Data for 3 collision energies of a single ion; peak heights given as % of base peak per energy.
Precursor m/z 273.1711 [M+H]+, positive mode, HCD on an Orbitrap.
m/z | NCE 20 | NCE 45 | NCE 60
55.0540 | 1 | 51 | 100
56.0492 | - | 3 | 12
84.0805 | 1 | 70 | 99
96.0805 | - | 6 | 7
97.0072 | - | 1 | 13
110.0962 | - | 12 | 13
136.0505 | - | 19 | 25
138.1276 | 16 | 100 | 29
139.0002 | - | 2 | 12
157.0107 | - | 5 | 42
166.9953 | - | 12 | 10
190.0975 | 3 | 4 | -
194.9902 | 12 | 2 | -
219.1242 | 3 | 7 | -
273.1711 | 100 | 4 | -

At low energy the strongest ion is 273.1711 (C15H21N4O+), but at high energy 55.0540 (C4H7+) outgrows it.
1. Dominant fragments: 138.1276 C9H16N+, 136.0505 C6H6N3O+, 110.0962 C7H12N+, 84.0805 C5H10N+, 56.0492 C3H6N+, 55.0540 C4H7+
2. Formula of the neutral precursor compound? C15H20N4O
3. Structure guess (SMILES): O=c1[nH]c2cccnc2n1C1CCCN(CC2CC2)C1
